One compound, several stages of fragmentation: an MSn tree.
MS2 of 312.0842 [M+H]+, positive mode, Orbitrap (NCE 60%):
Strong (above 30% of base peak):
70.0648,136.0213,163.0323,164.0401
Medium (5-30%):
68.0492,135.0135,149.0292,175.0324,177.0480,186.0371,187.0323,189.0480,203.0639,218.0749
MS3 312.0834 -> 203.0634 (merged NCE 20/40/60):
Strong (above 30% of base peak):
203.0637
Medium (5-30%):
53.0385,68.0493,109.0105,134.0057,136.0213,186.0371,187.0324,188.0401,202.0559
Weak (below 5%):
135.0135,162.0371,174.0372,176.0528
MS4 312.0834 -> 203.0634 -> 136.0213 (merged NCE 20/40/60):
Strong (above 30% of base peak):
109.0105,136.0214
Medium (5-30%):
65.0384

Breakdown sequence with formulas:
C13H18N3O2S2+ -(C2H7NO2S)-> C11H11N2S+ -(C4H5N)-> C7H6NS+
Q: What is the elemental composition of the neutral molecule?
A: C13H17N3O2S2
Q: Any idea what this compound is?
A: N-[1-(1,3-benzothiazol-2-yl)pyrrolidin-3-yl]-N-methylmethanesulfonamide
Q: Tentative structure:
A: CN(C1CCN(c2nc3ccccc3s2)C1)S(C)(=O)=O
